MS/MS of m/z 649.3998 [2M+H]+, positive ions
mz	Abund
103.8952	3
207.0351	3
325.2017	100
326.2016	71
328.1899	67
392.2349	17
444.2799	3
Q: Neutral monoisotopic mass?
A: 324.1950
Q: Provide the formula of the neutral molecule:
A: C19H24N4O
Q: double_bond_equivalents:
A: 10
Q: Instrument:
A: Bruker timsTOF Pro 2
Q: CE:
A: 20 eV
Q: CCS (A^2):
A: 259.1
